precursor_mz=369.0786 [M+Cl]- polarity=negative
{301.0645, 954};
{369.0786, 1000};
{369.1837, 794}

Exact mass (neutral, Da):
334.1100
Deduce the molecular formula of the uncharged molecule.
C15H18N4O3S
Which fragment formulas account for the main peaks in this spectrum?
301.0645 C15H13N2O3S-
Which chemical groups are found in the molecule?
amide; aniline nitrogen; sulfonamide; benzene ring; pyrazole
Structure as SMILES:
CCn1cc(S(=O)(=O)N2CCCc3c(C(N)=O)cccc32)cn1
Which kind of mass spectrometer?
Orbitrap ID-X
Which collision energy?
NCE 15/20/60 merged
